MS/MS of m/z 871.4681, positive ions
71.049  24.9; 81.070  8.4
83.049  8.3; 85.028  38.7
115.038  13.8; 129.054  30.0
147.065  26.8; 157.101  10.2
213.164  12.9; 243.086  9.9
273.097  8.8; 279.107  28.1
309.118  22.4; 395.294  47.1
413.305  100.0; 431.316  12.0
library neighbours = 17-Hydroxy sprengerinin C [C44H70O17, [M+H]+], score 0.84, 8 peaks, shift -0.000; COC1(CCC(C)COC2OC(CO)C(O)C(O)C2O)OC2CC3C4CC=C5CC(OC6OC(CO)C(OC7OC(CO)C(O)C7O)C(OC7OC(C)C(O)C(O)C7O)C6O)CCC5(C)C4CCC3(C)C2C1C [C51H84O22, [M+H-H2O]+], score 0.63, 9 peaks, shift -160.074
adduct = [M+H]+
formula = C44H70O17
np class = Terpenoids; Steroids; Spirostane steroids
smiles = CC1CCC2(OC1)OC1CC3C4CC=C5CC(OC6OC(CO)C(OC7OC(CO)C(O)C7O)C(O)C6OC6OC(C)C(O)C(O)C6O)CCC5(C)C4CCC3(C)C1(O)C2C
name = PolyphyllinH
main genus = Paris
instrument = Orbitrap ID-X
collision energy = stepped or merged NCE 15/20/60
